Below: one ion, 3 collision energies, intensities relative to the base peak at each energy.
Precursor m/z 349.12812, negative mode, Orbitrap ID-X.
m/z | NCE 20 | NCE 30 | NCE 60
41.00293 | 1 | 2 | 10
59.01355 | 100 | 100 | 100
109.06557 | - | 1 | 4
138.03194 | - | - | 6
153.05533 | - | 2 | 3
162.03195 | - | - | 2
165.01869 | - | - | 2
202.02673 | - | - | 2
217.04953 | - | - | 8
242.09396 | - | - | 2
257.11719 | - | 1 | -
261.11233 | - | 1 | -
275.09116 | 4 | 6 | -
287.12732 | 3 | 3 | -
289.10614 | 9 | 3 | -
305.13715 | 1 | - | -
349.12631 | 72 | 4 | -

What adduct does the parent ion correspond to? [M-H]-. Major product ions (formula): 59.01355 C2H3O2-. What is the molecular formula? C18H22O7. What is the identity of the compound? 7-(5,7-Dimethoxy-4-oxochromen-2-yl)-6-hydroxyheptanoic acid. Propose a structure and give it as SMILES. COc1cc(OC)c2c(=O)cc(CC(O)CCCCC(=O)O)oc2c1.
